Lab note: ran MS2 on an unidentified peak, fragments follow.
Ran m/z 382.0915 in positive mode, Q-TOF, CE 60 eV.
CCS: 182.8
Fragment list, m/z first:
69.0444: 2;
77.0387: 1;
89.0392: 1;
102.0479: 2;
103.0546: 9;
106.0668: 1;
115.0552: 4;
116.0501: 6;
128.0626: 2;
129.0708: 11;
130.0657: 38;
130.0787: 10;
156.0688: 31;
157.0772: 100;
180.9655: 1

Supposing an [M+H]+ ion, M works out to 382.0915 - 1.0073 = 381.0842 Da.
The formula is C20H20BrN3 (+0.4 ppm, RDBE 12).
Product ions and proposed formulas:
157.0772 C10H9N2+, loss of C10H12BrN
156.0688 C10H8N2+, loss of C10H13BrN
130.0787 C10H10+, loss of C10H11BrN3
129.0708 C10H9+, loss of C10H12BrN3
103.0546 C8H7+, loss of C12H14BrN3
Structural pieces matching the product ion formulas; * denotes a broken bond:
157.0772 *C(c1ccccc1)c1ncc[nH]1
156.0688 *C(c1ccccc1)c1ncc[nH]1
130.0787 *CC1(c2cccc(*)c2)CC1
129.0708 *CC1(c2cccc(*)c2)CC1
Solution: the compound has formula C20H20BrN3 and SMILES c1cnc(C(NCC2(c3cccc(Br)c3)CC2)c2ccccc2)[nH]1.
